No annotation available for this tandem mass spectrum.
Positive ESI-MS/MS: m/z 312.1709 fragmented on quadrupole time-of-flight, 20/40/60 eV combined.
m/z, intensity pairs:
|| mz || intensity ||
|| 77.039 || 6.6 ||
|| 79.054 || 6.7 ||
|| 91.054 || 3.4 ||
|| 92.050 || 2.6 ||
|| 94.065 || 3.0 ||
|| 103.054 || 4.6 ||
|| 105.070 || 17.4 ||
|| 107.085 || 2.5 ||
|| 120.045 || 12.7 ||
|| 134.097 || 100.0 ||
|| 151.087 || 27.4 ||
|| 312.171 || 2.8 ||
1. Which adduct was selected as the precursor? [M+H]+
2. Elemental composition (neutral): C18H21N3O2
3. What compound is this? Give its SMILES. CNC(=O)c1ccc(NC(=O)CNc2cccc(C)c2C)cc1
